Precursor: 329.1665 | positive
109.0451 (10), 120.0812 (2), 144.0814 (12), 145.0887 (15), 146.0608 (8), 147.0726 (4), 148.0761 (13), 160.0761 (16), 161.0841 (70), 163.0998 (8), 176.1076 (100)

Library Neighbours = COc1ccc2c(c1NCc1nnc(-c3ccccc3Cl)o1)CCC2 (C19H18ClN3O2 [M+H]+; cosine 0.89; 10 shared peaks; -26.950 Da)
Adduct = [M+H]+
Candidate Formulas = C11H23ClF2N6O (+0.7 ppm), C13H27Cl2FN4 (-1.4 ppm), C19H21FN2O2 (+1.6 ppm), C11H26ClFN6S (-6.1 ppm), C14H19F3N6 (-9.5 ppm); 41 CHNOPSFCl formulas within 10 ppm
Formula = C19H21FN2O2
Diagnostic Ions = 109.0451 = fluorobenzyl
Smiles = COc1ccc2c(c1NCC(=O)NCc1ccc(F)cc1)CCC2
Instrument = Bruker timsTOF Pro 2
Collision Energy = 40 eV
Ccs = 182.9
